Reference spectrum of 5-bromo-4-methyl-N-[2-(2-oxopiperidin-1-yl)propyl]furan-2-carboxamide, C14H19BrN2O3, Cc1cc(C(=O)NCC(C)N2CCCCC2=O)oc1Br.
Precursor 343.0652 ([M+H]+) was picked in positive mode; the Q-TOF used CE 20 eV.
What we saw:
Strong (>30%) | 140.1076 [C8H14NO+]; 325.0564 [C14H18BrN2O2+]; 343.0653 [C14H20BrN2O3+]
Medium (5-30%) | 139.1243 [C8H15N2+]; 183.1129 [C9H15N2O2+]; 243.9973 [C9H11BrNO2+]
Weak (<5%) | 186.9395 [C6H4BrO2+]
